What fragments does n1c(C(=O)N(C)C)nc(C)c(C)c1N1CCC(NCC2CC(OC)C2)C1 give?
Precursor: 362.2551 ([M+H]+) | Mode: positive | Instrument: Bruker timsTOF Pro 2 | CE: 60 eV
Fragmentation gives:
93.0461[30]; 105.0450[28]; 134.0726[58]; 146.0730[50]
157.0765[35]; 162.0923[26]; 163.0986[100]; 174.1031[60]
Ion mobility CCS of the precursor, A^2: 185.4
